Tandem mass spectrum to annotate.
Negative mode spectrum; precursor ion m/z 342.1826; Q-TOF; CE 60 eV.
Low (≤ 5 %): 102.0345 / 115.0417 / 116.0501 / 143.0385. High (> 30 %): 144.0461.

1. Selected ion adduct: [M-H]-
2. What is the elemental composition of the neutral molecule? C19H25N3O3
3. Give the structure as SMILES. c1cccc2c(=O)cc(C(=O)NCC3CCN(CCOC)CC3)[nH]c12
